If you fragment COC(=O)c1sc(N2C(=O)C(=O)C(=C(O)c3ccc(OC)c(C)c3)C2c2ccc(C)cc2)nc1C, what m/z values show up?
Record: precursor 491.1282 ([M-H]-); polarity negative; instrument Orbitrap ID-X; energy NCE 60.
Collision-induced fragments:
m/z|INTENSITY|assignment
138.996|52|C5H3N2OS-
146.036|241|C9H6O2-
159.044|56|
174.031|862|
189.055|999|
221.096|46|
249.091|416|
250.099|343|
